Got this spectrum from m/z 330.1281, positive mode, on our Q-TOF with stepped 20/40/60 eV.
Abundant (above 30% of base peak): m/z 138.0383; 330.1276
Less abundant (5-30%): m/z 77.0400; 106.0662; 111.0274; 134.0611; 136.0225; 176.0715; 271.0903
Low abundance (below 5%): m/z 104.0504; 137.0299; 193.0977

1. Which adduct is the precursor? [M+H]+
2. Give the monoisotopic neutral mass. 329.1198
3. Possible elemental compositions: C12H14F3N7O (-1.1 ppm), C17H19N3O2S (+3.1 ppm), C13H23Cl2F2N3 (-8.8 ppm); 53 CHNOPSFCl formulas within 10 ppm
4. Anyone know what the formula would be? C17H19N3O2S
5. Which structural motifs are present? amide, benzene ring, thiazole
6. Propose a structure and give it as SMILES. CC(=O)NCc1ccc(C(=O)NC2CCc3ncsc3C2)cc1
7. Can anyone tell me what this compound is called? 4-(acetamidomethyl)-N-[(6S)-4,5,6,7-tetrahydro-1,3-benzothiazol-6-yl]benzamide
